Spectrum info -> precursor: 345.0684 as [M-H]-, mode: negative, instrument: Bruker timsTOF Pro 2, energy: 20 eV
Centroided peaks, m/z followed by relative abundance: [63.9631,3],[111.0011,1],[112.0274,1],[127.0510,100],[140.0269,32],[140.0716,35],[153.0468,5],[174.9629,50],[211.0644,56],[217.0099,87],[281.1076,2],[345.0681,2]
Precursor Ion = C14H18ClN2O4S-
Fragments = 217.0099 C9H10ClO2S-; 174.9629 C6H4ClO2S-; 140.0716 C7H10NO2-; 127.0510 C5H7N2O2-
Formula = C14H19ClN2O4S
Rdbe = 6
Groups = amide; benzene ring; aryl chloride
Smiles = O=C(NC)C(C)NC(=O)C(C)(C)S(=O)(=O)c1ccc(Cl)cc1
